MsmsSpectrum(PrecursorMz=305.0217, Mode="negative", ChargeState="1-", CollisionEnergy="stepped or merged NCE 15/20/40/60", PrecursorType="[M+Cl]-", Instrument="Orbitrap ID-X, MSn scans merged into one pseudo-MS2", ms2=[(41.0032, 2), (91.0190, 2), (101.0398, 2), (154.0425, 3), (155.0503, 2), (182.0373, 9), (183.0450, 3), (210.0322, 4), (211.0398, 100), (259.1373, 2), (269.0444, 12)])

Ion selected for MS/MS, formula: C15H10ClO5-
Formula: C15H10O5
Unsaturation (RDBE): 11
Connectivity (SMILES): O=C(O)COc1ccc2c(=O)c3ccccc3oc2c1
Compound: 2-((9-oxo-9H-xanthen-3-yl)oxy)acetic acid
